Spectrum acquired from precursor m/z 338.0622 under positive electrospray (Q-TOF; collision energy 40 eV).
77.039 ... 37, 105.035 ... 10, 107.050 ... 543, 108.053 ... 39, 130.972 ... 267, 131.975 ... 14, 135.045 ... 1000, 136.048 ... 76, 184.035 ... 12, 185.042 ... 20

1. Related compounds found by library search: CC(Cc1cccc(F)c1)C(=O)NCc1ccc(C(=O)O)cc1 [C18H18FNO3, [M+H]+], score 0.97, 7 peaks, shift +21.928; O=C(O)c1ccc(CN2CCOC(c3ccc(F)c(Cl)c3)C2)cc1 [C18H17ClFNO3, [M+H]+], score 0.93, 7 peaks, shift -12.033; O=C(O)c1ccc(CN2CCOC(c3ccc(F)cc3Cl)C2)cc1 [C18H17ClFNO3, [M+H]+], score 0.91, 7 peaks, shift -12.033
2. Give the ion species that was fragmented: [M+H]+
3. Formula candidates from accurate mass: C16H16ClNO3S (+2.9 ppm), C9H18F2NO6PS (-3.3 ppm), C8H15Cl2F2N5O3 (+8.7 ppm); 96 CHNOPSFCl formulas within 10 ppm
4. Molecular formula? C16H16ClNO3S
5. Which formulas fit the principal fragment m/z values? 135.045 C8H7O2+; 130.972 C5H4ClS+; 107.050 C7H7O+; 77.039 C6H5+
6. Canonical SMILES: CN(Cc1ccc(C(=O)O)cc1)C(=O)CCc1ccc(Cl)s1
7. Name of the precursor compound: 4-{[3-(5-chlorothiophen-2-yl)-N-methylpropanamido]methyl}benzoic acid
